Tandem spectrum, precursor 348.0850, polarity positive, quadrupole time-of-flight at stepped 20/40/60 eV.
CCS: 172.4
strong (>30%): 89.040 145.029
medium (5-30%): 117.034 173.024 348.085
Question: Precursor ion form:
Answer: [M+H]+
Question: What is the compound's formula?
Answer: C18H12F3NO3
Question: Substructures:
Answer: amide; benzene ring; aryl fluoride
Question: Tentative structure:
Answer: O=C(c1cc2ccccc2c(=O)o1)N(CC(F)F)c1ccc(F)cc1
